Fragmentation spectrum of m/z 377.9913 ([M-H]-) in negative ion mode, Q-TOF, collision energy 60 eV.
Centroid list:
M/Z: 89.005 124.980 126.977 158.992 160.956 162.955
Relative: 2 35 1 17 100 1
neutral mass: 378.9983
precursor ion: C13H14Cl2N3O2S2-
fragments: 160.956 C6H3Cl2O-; 124.980 C6H2ClO-
formula: C13H15Cl2N3O2S2
rdbe: 7
groups: alcohol, aniline nitrogen, thioether, benzene ring, aryl chloride
smiles: CCNc1nnc(SCC(O)COc2ccc(Cl)cc2Cl)s1
